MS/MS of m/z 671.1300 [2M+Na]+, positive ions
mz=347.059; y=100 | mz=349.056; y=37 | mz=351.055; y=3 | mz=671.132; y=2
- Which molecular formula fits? C15H17ClN2O2S
- Unsaturation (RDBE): 8
- Instrument: Bruker timsTOF Pro 2
- Which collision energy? 20 eV
- CCS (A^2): 240.2
